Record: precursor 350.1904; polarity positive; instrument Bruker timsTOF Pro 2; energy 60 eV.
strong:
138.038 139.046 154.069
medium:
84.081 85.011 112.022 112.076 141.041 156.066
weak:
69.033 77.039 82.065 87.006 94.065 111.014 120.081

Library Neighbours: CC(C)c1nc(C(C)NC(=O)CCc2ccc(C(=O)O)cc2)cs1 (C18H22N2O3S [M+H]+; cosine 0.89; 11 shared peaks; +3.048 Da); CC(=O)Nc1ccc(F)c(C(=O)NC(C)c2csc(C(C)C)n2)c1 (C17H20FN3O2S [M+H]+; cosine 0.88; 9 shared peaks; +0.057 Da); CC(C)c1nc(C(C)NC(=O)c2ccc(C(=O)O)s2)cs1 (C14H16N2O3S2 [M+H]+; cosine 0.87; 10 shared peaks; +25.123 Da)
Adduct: [M+H]+
Formula: C18H27N3O2S
Fragments: 154.069 C8H12NS+, 139.046 C7H9NS+, 138.038 C7H8NS+, 112.076 C6H10NO+, 112.022 C5H6NS+, 84.081 C5H10N+
Smiles: CC(C)c1nc(C(C)NC(=O)C2CCN(C(=O)C3CC3)CC2)cs1
